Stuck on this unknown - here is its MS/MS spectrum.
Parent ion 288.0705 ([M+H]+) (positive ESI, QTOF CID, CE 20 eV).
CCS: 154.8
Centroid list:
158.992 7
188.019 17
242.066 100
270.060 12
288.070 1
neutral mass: 287.0628
precursor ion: C12H15FNO4S+
fragments: 270.060 C12H13FNO3S+, 242.066 C11H13FNO2S+, 188.019 C7H7FNO2S+, 158.992 C6H4FO2S+
neutral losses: H2O (water) to 270.060, CH2O2 (formic acid (or H2O + CO)) to 242.066
formula: C12H14FNO4S
rdbe: 6
groups: carboxylic acid, sulfonamide, benzene ring, piperidine, aryl fluoride
name: 1-(4-fluorobenzenesulfonyl)piperidine-3-carboxylic acid
smiles: O=C(O)C1CCCN(S(=O)(=O)c2ccc(F)cc2)C1
